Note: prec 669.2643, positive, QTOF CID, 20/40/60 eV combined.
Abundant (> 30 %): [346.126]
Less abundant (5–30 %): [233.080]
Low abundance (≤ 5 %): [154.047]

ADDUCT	[2M+Na]+
FORMULA	C16H21NO6
FRAGMENTS	346.126 C16H21NNaO6+; 233.080 C13H13O4+
GROUPS	carboxylic acid, amide, methoxy, benzene ring, morpholine
SMILES	COc1ccc(CCC(=O)N2CCOCC2C(=O)O)cc1OC
